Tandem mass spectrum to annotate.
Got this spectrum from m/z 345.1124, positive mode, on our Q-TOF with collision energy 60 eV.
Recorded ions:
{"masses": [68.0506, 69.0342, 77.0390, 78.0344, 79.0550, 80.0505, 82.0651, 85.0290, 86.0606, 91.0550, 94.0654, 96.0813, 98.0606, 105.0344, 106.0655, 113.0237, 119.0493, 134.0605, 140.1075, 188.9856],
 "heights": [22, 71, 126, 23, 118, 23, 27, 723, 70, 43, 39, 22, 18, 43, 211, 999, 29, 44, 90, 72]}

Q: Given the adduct [M+H]+, what is the neutral mass? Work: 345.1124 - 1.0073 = 344.1051 Da.
We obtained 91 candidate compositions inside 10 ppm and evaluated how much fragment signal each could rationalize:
C15H16N6O2S -1.2 ppm, 100%
C12H14F2N6O4 +1.9 ppm, 100%
C14H20N2O6S +2.7 ppm, 100%
C17H17ClN4O2 +3.3 ppm, 100%
C16H17N4O3P +3.8 ppm, 100%
While C14H20N2O6S and C15H16N6O2S explain an equal share of the peaks, the assignment goes to C14H20N2O6S (+2.7 ppm, RDBE 6).
Peak-by-peak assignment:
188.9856 C6H5O5S+, loss of C8H16N2O
140.1075 C8H14NO+, loss of C6H7NO5S
113.0237 C5H5O3+, loss of C9H16N2O3S
106.0655 C7H8N+, loss of C7H13NO6S
86.0606 C4H8NO+, loss of C10H13NO5S
85.0290 C4H5O2+, loss of C10H16N2O4S
79.0550 C6H7+, loss of C8H14N2O6S
77.0390 C6H5+, loss of C8H16N2O6S
69.0342 C4H5O+, loss of C10H16N2O5S
Correct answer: COC(=O)c1ccc(S(=O)(=O)NC2CC(N3CCOCC3)C2)o1 with formula C14H20N2O6S
